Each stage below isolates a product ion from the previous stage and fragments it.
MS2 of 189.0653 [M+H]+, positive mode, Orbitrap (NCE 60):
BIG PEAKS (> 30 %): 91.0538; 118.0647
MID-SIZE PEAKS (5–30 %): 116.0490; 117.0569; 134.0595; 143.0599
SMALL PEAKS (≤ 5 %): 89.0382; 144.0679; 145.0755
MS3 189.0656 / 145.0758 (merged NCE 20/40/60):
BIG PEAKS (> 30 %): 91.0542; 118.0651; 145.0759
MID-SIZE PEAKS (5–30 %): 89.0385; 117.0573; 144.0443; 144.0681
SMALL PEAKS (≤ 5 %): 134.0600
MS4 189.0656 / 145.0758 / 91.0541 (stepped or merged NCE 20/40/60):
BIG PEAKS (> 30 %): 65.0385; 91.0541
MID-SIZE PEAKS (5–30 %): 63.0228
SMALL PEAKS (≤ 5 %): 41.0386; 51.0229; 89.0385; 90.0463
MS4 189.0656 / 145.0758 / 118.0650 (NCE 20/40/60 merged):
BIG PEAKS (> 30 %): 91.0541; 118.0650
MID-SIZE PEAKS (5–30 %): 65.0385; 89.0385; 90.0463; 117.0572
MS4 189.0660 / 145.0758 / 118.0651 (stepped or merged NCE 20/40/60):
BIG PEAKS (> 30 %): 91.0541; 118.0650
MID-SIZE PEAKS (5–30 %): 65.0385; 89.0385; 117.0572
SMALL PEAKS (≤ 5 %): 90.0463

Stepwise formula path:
C10H9N2O2+, minus CO2 gives C9H9N2+, minus C2H2N2 gives C7H7+
C10H9N2O2+, minus CO2 gives C9H9N2+, minus CHN gives C8H8N+
C10H9N2O2+, minus CO2 gives C9H9N2+, minus CHN gives C8H8N+
What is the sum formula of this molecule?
C10H8N2O2
Title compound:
4-(1H-Imidazol-4-yl)benzoic Acid
Structure, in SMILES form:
O=C(O)c1ccc(-c2cnc[nH]2)cc1
